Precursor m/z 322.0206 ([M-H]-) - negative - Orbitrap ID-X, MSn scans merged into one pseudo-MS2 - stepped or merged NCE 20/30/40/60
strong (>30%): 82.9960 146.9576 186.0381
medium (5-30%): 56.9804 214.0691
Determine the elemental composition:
C14H13NO4S2
Precursor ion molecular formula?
C14H12NO4S2-
How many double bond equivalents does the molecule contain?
9
2D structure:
N1(S(=O)(=O)c2ccsc2C(=O)O)CCCc2ccccc21
